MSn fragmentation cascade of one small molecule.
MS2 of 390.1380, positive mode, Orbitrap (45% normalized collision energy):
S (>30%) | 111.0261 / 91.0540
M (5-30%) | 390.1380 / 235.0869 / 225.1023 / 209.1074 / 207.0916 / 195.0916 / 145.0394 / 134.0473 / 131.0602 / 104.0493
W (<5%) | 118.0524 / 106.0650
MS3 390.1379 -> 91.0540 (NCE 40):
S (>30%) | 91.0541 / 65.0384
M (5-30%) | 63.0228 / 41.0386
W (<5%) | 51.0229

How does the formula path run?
C21H20N5OS+ -(C14H13N5OS)-> C7H7+
{"adduct": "[M+H]+", "formula": "C21H19N5OS", "smiles": "O=C(NCCc1cccs1)c1nnn(Cc2ccccc2)c1-c1ccncc1"}
